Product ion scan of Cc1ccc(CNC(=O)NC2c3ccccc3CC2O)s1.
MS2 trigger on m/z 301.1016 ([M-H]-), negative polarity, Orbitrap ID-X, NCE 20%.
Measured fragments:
strong (>30%): 130.0656
medium (5-30%): 88.0399 148.0762 152.0167 283.0905
